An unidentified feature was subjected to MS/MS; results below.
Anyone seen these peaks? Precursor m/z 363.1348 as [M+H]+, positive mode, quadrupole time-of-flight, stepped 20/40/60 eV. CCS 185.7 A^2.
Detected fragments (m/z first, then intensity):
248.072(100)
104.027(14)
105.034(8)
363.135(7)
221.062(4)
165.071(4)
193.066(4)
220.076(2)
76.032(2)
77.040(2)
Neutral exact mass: 362.1267
What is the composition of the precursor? C21H19N2O4+
Which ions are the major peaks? 248.072 C16H10NO2+; 105.034 C7H5O+; 104.027 C7H4O+
Any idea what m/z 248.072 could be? C16H10NO2+
What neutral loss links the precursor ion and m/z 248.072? C5H9NO2
Identify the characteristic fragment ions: 105.034 = benzoyl
State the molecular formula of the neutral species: C21H18N2O4
From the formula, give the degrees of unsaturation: 14
Functional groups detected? carboxylic acid, amide, benzene ring, pyrrolidine
Write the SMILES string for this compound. O=C(O)C1CCN(C(=O)c2ccccc2-c2ncc(-c3ccccc3)o2)C1
Can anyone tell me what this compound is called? 1-[2-(5-phenyl-1,3-oxazol-2-yl)benzoyl]pyrrolidine-3-carboxylic acid
